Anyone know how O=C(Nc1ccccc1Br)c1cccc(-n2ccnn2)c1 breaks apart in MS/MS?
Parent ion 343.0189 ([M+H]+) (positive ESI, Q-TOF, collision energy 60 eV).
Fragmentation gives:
Strong:
76.032 89.039 91.042 116.050 145.064
Medium:
75.024 90.034 104.026 144.057 167.074 169.961 247.971
CCS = 249.9
